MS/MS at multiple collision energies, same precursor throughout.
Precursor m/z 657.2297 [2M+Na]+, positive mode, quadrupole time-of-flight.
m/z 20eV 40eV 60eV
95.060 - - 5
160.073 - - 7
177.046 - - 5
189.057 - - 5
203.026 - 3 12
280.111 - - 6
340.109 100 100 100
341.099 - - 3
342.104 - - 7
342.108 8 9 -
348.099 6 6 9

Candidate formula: C16H19N3O2S
Translate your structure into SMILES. O=C(NCc1csc(C2CC2)n1)NC1CCCc2occc21
